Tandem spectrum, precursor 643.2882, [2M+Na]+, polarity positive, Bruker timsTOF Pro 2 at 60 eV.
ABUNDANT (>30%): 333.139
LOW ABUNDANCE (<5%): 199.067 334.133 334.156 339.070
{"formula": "C16H20F2N2O2", "smiles": "O=C(N1CCOC2(CCCCC2)C1)C(F)(F)c1ccccn1", "name": "2,2-difluoro-1-{1-oxa-4-azaspiro[5.5]undecan-4-yl}-2-(pyridin-2-yl)ethan-1-one"}
